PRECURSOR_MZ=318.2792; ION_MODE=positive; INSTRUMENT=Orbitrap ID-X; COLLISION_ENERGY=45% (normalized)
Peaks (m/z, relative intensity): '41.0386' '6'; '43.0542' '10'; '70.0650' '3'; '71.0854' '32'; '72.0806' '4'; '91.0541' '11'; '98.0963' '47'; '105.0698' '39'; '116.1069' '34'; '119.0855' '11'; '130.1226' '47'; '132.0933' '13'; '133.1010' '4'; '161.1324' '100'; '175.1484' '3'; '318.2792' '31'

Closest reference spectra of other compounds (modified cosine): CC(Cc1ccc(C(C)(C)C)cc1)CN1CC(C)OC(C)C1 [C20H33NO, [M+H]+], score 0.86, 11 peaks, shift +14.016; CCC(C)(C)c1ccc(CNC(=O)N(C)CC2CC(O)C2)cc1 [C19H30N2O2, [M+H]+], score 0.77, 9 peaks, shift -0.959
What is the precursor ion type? [M+H]+
Possible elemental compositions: C21H35NO (+0.2 ppm), C18H36FNO2 (-3.4 ppm)
Proposed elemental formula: C21H35NO
Formula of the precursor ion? C21H36NO+
Any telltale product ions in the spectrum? 91.0541 = benzyl/tropylium
What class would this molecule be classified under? Benzenoids > Benzene and substituted derivatives > Phenylpropanes
Substructure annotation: tertiary amine; benzene ring; morpholine
Can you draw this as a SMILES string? CCC(C)(C)c1ccc(CC(C)CN2CC(C)OC(C)C2)cc1
Record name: Amorolfine
